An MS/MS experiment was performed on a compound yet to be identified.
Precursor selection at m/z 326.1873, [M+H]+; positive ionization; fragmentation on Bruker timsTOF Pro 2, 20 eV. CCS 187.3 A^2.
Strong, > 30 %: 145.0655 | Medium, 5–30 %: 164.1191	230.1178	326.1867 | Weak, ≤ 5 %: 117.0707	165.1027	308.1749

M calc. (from [M+H]+): 326.1873 - 1.0073 = 325.1800 Da
Searched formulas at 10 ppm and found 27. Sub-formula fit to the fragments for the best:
C12H23N9S +1.0 ppm, 99%
C19H23N3O2 +3.1 ppm, 100%
C12H20FN9O +7.8 ppm, 100%
Candidate C19H23N3O2 preferred (+3.1 ppm, RDBE 10); candidates such as C12H20FN9O achieve the same coverage only with more heteroatom kinds.
Fragments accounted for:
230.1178 C14H16NO2+, loss of C5H8N2
164.1191 C9H14N3+, loss of C10H10O2
145.0655 C10H9O+, loss of C9H15N3O
Assign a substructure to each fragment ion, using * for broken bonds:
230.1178 *C1OCCC1NC(=O)c1cccc2c1CCC2
145.0655 *C(=O)c1cccc2c1CCC2
With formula C19H23N3O2, the structure that explains the spectrum is C1CC(NC(=O)c2cccc3c2CCC3)C(c2cnn(CC)c2)O1.
